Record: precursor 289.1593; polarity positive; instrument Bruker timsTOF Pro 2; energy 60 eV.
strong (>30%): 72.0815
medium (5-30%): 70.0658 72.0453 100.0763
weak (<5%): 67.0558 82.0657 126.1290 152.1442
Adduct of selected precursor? [M+H]+. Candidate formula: C13H24N2O3S. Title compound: 2-{[3-(cyclopropylmethyl)pyrrolidin-1-yl]sulfonyl}-N,N-dimethylpropanamide. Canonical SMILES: CC(C(=O)N(C)C)S(=O)(=O)N1CCC(CC2CC2)C1.
